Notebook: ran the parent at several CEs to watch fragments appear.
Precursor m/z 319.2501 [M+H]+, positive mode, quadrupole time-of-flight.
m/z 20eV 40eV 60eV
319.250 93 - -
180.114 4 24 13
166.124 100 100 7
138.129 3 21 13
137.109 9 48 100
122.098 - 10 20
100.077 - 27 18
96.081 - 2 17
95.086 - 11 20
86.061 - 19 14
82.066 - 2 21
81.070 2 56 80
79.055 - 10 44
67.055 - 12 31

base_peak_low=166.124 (C10H16NO+); base_peak_high=137.109 (C8H13N2+)
Assign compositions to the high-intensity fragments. 180.114 C9H14N3O+, 166.124 C10H16NO+, 138.129 C9H16N+, 137.109 C8H13N2+, 122.098 C8H12N+, 100.077 C5H10NO+, 96.081 C6H10N+, 95.086 C7H11+
So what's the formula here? C18H30N4O
Enter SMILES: Cc1nn(C)c(C)c1CCNC(=O)N1CCCC1C1CCCC1
Known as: 2-cyclopentyl-N-[2-(1,3,5-trimethyl-1H-pyrazol-4-yl)ethyl]pyrrolidine-1-carboxamide
